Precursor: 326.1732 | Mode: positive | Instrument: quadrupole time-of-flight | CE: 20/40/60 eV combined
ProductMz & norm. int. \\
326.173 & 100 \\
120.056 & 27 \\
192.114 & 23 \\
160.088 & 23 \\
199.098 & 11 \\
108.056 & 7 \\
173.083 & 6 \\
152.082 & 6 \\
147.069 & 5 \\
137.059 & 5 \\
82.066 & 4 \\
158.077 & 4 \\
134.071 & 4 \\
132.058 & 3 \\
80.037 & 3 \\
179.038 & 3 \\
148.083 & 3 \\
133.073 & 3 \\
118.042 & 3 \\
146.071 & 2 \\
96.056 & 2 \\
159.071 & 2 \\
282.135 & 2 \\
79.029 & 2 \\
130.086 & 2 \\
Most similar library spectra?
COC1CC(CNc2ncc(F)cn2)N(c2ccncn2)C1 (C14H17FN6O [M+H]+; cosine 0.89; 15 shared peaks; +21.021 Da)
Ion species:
[M+H]+
Formulas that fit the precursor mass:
C15H23F4NO2 (-1.7 ppm), C16H19N7O (+2.5 ppm), C16H27N3S2 (+3.9 ppm); 33 CHNOPSFCl formulas within 10 ppm
Candidate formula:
C16H19N7O
Best-matching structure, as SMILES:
COC1CC(CNc2nc(C)cc(C#N)n2)N(c2ccncn2)C1
